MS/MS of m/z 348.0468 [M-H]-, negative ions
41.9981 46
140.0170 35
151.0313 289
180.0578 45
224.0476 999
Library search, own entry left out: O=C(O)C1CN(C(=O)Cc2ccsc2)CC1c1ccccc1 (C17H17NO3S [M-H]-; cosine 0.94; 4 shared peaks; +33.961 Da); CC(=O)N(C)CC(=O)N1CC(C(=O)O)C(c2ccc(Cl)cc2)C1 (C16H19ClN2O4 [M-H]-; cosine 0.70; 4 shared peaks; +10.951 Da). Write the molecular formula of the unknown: C17H16ClNO3S. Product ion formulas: 224.0476 C11H11ClNO2-, 180.0578 C10H11ClN-, 151.0313 C9H8Cl-, 140.0170 C6H6NOS-, 41.9981 CNO-. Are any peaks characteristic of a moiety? 41.9981 = cyanate. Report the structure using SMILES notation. O=C(O)C1CN(C(=O)Cc2ccsc2)CC1c1ccc(Cl)cc1. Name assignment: (3S,4R)-4-(4-chlorophenyl)-1-[2-(thiophen-3-yl)acetyl]pyrrolidine-3-carboxylic acid. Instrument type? Orbitrap ID-X. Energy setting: NCE 30%.
